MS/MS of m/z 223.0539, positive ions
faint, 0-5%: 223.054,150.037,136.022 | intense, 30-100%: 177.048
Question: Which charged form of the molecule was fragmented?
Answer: [M+H]+
Question: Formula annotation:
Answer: C10H10N2O2S
Question: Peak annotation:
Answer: 177.048 C9H9N2S+
Question: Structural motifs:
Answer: carboxylic acid, thiazole
Question: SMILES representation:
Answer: Cc1nc(-c2cc(C(=O)O)n(C)c2)cs1
Question: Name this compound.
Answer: 1-methyl-4-(2-methyl-1,3-thiazol-4-yl)-1H-pyrrole-2-carboxylic acid
Question: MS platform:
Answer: Orbitrap ID-X
Question: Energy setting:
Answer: NCE 30%
